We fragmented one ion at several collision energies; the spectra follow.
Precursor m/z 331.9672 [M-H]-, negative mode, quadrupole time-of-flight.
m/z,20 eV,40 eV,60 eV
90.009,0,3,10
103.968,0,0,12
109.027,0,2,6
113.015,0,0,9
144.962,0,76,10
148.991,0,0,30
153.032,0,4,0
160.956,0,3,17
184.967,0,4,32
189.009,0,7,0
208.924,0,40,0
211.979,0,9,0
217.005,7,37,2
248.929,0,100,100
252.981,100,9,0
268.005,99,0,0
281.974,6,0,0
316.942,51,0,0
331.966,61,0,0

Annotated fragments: 316.942 C10H5Cl2N3O3S-, 208.924 C6H3Cl2O2S-, 144.962 C6H3Cl2-, 90.009 C4N3-
What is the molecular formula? C11H9Cl2N3O3S
SMILES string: COc1cnc(NS(=O)(=O)c2cccc(Cl)c2Cl)nc1
